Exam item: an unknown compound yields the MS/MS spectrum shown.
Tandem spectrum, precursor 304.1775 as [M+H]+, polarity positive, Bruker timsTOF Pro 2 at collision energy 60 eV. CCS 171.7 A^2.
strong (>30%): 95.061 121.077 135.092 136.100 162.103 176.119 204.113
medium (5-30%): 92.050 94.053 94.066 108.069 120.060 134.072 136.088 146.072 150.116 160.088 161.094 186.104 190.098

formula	C15H21N5O2
groups	alcohol, aniline nitrogen, pyrrolidine, pyrimidine
smiles	Cc1noc(C2CC(O)CN2c2ccnc(C(C)(C)C)n2)n1
name	(3R,5R)-1-(2-tert-butylpyrimidin-4-yl)-5-(3-methyl-1,2,4-oxadiazol-5-yl)pyrrolidin-3-ol
